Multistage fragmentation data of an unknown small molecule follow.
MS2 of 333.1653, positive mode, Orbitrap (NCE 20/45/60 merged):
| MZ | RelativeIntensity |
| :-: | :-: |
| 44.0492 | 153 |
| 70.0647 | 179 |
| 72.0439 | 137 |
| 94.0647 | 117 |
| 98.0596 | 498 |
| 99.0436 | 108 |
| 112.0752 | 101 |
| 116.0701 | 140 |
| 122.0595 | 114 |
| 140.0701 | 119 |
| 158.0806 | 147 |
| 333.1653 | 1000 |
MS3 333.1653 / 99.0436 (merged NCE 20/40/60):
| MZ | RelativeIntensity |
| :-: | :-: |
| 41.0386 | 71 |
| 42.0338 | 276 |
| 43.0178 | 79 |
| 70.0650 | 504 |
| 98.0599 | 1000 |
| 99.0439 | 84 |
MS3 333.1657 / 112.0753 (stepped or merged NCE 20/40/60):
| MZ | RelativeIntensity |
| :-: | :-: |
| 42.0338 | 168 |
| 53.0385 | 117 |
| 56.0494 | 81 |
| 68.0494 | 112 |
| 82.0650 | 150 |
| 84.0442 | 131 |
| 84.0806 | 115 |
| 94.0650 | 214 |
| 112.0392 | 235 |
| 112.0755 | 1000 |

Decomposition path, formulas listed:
C14H25N2O7+, minus C9H18N2O5 gives C5H7O2+
C14H25N2O7+, minus C8H15NO6 gives C6H10NO+
Question: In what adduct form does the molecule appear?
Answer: [M+H]+
Question: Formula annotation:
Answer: C14H24N2O7
Question: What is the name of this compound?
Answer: Spectinomycin
Question: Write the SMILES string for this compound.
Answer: CNC1C(O)C(NC)C2OC3(O)C(=O)CC(C)OC3OC2C1O
